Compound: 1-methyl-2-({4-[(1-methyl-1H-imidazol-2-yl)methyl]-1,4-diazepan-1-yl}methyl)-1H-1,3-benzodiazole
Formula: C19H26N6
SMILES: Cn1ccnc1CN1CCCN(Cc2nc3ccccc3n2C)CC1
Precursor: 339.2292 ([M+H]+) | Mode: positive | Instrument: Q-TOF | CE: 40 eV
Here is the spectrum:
Ion m/z	I(rel)	annotation
95.0603	999	C5H7N2+
125.1075	638	C7H13N2+
145.0761	531	C9H9N2+
138.1027	406	C7H12N3+
188.1180	263	C11H14N3+
111.0917	249	C6H11N2+
207.1609	236	C11H19N4+
112.0989	207	C6H12N2+
136.0869	126	C7H10N3+
133.0756	112	C8H9N2+
83.0600	103	C4H7N2+
257.1755	97	C15H21N4+
CCS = 178.9
